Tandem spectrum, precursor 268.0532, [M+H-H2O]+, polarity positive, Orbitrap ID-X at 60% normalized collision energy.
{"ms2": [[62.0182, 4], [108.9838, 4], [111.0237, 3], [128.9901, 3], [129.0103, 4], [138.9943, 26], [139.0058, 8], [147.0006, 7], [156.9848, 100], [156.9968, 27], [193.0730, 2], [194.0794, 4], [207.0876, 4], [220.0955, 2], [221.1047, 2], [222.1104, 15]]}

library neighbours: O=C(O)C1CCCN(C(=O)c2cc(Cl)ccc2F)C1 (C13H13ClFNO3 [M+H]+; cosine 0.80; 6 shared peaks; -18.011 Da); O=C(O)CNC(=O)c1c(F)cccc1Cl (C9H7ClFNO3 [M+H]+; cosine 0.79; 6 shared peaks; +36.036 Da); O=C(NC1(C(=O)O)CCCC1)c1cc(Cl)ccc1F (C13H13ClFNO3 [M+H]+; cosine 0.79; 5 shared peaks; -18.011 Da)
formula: C13H13ClFNO3
fragments: 156.9848 C7H3ClFO+; 138.9943 C7H4ClO+; 108.9838 C6H2Cl+
smiles: O=C(O)C1CCCN(C(=O)c2c(F)cccc2Cl)C1
